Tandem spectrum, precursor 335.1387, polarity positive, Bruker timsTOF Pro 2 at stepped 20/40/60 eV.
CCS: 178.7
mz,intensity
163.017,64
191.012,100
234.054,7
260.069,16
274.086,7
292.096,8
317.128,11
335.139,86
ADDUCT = [M+H]+
CANDIDATE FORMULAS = C10H24FN2O7P (+2.7 ppm), C15H18F4N2O2 (+2.9 ppm), C9H21ClF2N6O3 (-5.2 ppm), C17H25ClF2S (-5.8 ppm), C19H23ClO3 (-6.4 ppm); 65 CHNOPSFCl formulas within 10 ppm
FORMULA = C15H18F4N2O2
RDBE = 6
SMILES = c1cc(C(=O)N2CCN(CC(C)O)CC2)cc(C(F)(F)F)c1F
